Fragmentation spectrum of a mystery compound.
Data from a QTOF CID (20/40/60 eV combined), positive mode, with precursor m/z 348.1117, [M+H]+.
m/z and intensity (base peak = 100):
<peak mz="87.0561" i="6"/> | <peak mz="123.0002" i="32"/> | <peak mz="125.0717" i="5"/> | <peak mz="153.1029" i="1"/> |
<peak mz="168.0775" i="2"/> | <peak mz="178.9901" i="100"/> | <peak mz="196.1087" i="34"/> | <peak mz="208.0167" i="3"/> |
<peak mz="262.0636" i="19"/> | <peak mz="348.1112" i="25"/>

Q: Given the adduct [M+H]+, what is the neutral mass? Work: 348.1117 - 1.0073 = 347.1044 Da.
Of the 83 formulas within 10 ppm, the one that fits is C17H18ClN3O3 (+2.2 ppm, RDBE 10).
Product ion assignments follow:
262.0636 C14H13ClNO2+, loss of C3H6N2O
208.0167 C10H7ClNO2+, loss of C7H12N2O
196.1087 C9H14N3O2+, loss of C8H5ClO
178.9901 C9H4ClO2+, loss of C8H15N3O
125.0717 C6H9N2O+, loss of C11H10ClNO2
123.0002 C7H4Cl+, loss of C10H15N3O3
87.0561 C3H7N2O+, loss of C14H12ClNO2
Explained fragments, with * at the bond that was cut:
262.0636 *C1CCN(C(=O)c2oc3ccccc3c2Cl)CC1
196.1087 *C(=O)N1CCC(N2CCNC2=O)CC1
178.9901 *C(=O)c1oc2ccccc2c1Cl
87.0561 *N1CCNC1=O
Record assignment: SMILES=O=C(c1oc2ccccc2c1Cl)N1CCC(N2CCNC2=O)CC1; formula=C17H18ClN3O3
